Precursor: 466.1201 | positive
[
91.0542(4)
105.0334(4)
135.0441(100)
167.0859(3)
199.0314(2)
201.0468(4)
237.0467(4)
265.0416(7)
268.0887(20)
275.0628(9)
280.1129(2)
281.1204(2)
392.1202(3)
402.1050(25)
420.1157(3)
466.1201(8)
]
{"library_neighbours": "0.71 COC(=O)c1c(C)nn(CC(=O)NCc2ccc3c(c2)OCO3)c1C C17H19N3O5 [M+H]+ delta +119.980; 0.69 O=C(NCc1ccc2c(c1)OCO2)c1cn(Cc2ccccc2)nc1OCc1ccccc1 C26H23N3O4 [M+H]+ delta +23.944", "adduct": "[M+H]+", "formula": "C29H20ClNO3", "fragments": "420.1157 C28H19ClNO+; 402.1050 C28H17ClN+; 135.0441 C8H7O2+; 105.0334 C7H5O+; 91.0542 C7H7+", "rdbe": "20", "groups": "carboxylic acid, lactam, benzene ring, aryl chloride", "smiles": "c1ccccc1C(=C1C(=O)N(Cc2cccc(C(=O)O)c2)c2ccccc21)c1ccc(Cl)cc1", "instrument": "Orbitrap ID-X", "collision_energy": "NCE 45%"}
